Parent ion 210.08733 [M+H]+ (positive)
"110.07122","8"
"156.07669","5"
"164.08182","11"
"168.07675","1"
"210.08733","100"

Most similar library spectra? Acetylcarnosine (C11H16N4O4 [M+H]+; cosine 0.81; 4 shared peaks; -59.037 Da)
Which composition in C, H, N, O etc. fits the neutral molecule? C9H11N3O3
Precursor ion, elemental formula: C9H12N3O3+
Note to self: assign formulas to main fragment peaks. 164.08182 C8H10N3O+; 156.07669 C6H10N3O2+; 110.07122 C5H8N3+
Which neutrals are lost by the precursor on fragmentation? CH2O2 (formic acid (or H2O + CO)) to 164.08182
Annotated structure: Cc1cc2n(n1)CCC(=O)N2CC(=O)O
Which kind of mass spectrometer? Orbitrap ID-X
Collision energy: 20% (normalized)
